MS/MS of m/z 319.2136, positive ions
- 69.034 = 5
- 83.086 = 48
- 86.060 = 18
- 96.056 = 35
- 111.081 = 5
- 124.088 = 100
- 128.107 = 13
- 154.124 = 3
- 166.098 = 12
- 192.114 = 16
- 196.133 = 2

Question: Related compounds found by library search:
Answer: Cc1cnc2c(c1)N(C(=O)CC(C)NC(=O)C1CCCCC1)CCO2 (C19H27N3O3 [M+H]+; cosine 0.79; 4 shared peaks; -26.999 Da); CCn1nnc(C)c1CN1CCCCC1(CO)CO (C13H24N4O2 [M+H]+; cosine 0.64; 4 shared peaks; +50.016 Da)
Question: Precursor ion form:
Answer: [M+H]+
Question: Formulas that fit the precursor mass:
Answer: C17H26N4O2 (+2.3 ppm), C16H31ClN2O2 (-3.4 ppm), C12H27ClN8 (+5.0 ppm), C14H30N4O2S (-8.2 ppm), C14H27F5N2 (-9.8 ppm); 13 CHNOPSFCl formulas within 10 ppm
Question: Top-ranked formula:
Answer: C17H26N4O2
Question: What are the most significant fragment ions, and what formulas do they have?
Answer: 192.114 C10H14N3O+, 166.098 C8H12N3O+, 128.107 C7H14NO+, 124.088 C6H10N3+, 96.056 C4H6N3+, 86.060 C4H8NO+, 83.086 C6H11+, 69.034 C4H5O+
Question: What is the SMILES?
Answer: O=C(NC(C)CC(=O)N1CCCn2nccc21)C1CCCCC1
Question: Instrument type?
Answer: Bruker timsTOF Pro 2
Question: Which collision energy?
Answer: 40 eV
Question: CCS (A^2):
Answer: 181.6
